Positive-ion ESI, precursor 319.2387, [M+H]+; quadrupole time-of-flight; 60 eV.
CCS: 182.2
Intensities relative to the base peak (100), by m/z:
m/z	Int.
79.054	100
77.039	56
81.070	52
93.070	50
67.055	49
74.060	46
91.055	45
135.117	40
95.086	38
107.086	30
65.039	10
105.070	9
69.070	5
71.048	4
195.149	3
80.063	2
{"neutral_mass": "318.2307", "precursor_ion": "C19H31N2O2+", "fragments": "81.070 C6H9+; 79.054 C6H7+; 77.039 C6H5+", "formula": "C19H30N2O2", "rdbe": "6", "groups": "urea", "smiles": "O=C(NC1CCOC2(CCC2)C1)NC1CC2CC1C1CCCC21", "name": "3-{5-oxaspiro[3.5]nonan-8-yl}-1-{tricyclo[5.2.1.0,2,6]decan-8-yl}urea"}
